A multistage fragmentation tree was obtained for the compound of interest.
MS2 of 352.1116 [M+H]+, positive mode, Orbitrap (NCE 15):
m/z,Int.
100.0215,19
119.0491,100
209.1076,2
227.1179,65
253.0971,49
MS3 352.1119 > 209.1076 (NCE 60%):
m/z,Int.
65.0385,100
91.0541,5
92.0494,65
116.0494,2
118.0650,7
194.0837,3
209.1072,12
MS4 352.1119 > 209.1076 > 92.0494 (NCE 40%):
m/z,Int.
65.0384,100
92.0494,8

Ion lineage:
C19H18N3O2S+ -(C5H5NO2S)-> C14H13N2+ -(C8H7N)-> C6H6N+
FORMULA: C19H17N3O2S
SMILES: Cc1ccccc1C(=O)Nc1ccccc1NC(=O)Nc1cccs1
